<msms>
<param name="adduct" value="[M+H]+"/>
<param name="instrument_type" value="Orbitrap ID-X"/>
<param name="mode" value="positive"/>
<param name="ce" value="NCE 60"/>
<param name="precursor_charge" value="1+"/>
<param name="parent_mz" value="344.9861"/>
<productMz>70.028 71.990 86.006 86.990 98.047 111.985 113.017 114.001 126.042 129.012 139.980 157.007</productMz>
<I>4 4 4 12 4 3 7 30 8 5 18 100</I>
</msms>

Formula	C13H10Cl2N2O3S
Smiles	O=C(CSCc1cc(=O)[nH]c(=O)[nH]1)c1ccc(Cl)cc1Cl
